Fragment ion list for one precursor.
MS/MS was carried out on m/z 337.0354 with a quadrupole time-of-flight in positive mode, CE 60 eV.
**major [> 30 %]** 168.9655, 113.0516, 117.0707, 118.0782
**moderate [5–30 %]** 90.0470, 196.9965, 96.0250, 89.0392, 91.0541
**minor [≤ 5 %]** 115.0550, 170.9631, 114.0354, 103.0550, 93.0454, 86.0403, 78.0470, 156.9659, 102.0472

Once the [M+H]+ adduct is accounted for, M = 337.0354 - 1.0073 = 336.0281 Da.
The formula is C15H14BrFN2O (+2.3 ppm, RDBE 9).
Subformula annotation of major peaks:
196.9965 C9H10Br+, loss of C6H5FN2O
118.0782 C9H10+, loss of C6H5BrFN2O
113.0516 C5H6FN2+, loss of C10H9BrO
96.0250 C5H3FN+, loss of C10H12BrNO
It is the C15H14BrFN2O compound drawn as CC(C)(C(=O)Nc1ccncc1F)c1cccc(Br)c1.
